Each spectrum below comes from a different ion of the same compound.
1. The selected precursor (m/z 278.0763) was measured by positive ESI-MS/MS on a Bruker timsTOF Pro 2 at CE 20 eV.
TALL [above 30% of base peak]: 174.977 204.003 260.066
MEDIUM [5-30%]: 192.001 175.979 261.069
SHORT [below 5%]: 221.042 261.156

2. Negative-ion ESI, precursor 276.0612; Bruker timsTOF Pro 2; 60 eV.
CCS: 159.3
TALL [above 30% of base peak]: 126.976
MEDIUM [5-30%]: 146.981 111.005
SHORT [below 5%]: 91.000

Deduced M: 277.0690 from 278.0763 as [M+H]+, 277.0685 from 276.0612 as [M-H]-.
Which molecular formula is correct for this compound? C12H14ClF2NO2. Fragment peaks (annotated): from the [M+H]+ precursor, 260.066 C12H13ClF2NO+, 204.003 C8H5ClF2NO+, 174.977 C7H2ClF2O+. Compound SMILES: CCC(O)CCNC(=O)c1cc(F)c(Cl)cc1F.
